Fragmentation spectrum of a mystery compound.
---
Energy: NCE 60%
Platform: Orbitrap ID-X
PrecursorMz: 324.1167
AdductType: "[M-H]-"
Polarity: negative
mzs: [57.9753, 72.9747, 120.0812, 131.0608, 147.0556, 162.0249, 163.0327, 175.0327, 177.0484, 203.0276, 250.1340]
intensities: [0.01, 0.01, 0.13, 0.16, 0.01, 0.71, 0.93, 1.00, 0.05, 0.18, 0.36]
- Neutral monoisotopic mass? 325.1249
- Propose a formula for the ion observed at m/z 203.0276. C10H7N2OS-
- Name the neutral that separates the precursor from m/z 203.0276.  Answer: C8H11N
- What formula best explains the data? C18H19N3OS
- Sum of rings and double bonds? 11
- Which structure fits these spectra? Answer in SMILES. Cc1ccc2nc(SCC(=O)Nc3ccc(C)c(C)c3)[nH]c2c1
